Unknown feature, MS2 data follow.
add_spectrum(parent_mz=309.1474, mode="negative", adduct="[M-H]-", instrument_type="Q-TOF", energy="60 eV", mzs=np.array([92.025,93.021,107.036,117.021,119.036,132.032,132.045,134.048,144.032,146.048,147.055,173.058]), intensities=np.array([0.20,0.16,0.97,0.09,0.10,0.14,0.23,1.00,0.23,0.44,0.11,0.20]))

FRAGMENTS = 173.058 C7H5N6-; 132.045 C8H6NO-; 107.036 C4H3N4-
FORMULA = C16H18N6O
RDBE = 11
SMILES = COc1ccc(CNc2ncnc(-n3cccn3)c2N)cc1C
